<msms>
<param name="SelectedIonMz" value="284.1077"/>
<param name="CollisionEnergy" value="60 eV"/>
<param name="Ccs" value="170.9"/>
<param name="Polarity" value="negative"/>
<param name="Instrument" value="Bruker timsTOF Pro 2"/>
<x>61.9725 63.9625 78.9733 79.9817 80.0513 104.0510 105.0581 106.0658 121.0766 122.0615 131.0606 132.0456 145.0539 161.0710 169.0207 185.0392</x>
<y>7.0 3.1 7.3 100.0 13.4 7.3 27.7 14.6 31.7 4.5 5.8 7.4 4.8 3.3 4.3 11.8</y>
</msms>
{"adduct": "[M-H]-", "formula": "C12H19N3O3S", "groups": "amide, primary amine, sulfonamide, benzene ring", "smiles": "Cc1cc(NC(=O)C(N)C(C)C)cc(S(N)(=O)=O)c1"}
